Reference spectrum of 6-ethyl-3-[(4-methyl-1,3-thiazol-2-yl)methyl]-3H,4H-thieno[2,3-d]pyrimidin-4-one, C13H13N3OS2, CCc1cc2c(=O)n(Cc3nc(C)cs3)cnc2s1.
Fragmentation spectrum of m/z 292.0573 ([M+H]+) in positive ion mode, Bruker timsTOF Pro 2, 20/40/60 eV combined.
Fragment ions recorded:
abundant | 112.0220
less abundant | 292.0576, 72.0028, 70.9950
low abundance | 114.0178, 85.0107
Collision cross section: 166.0
